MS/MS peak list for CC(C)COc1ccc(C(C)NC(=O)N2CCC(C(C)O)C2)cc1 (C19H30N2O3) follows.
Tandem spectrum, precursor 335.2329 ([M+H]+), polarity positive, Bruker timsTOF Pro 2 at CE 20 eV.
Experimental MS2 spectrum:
dominant, >30%: [177.128,142.087,121.065]
intermediate, 5-30%: [335.232,185.129,159.113,98.097]
Collision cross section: 193.2
